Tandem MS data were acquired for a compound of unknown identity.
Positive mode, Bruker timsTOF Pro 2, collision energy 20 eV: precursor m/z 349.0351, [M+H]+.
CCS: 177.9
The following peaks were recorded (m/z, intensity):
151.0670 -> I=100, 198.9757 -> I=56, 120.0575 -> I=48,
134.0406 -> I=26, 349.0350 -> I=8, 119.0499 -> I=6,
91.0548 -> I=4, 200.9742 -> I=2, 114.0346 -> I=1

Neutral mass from [M+H]+: 349.0351 - 1.0073 = 348.0278 Da.
The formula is C16H14BrFN2O (+1.4 ppm, RDBE 10).
Main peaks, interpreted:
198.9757 C8H8BrO+, loss of C8H7FN2
151.0670 C8H8FN2+, loss of C8H7BrO
134.0406 C8H5FN+, loss of C8H10BrNO
120.0575 C8H8O+, loss of C8H7BrFN2
119.0499 C8H7O+, loss of C8H8BrFN2
Cleaved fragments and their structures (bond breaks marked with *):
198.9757 *C(CO)c1cccc(Br)c1
151.0670 *NCc1ccc(F)c(C#N)c1
134.0406 *Cc1ccc(F)c(C#N)c1
120.0575 *c1cccc(C(*)CO)c1
Identity: 5-({[1-(3-bromophenyl)-2-hydroxyethyl]amino}methyl)-2-fluorobenzonitrile, C16H14BrFN2O, structure N#Cc1cc(CNC(CO)c2cccc(Br)c2)ccc1F.
